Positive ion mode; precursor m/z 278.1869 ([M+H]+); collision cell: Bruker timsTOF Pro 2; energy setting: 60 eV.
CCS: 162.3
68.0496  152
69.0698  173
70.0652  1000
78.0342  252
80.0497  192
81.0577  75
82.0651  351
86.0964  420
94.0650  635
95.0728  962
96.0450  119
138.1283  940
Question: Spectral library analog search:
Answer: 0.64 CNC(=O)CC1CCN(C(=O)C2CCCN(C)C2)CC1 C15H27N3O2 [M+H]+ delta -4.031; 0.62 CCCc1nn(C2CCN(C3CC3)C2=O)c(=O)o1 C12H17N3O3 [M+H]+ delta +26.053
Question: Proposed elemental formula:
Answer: C15H23N3O2
Question: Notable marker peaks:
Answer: 70.0652 = pyrrolinium (proline/pyrrolidine immonium)
Question: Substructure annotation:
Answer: amide; tertiary amine; pyridine; pyrrolidine
Question: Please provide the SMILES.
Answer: CCCCC(C(N)=O)N1CCC(Oc2ccccn2)C1
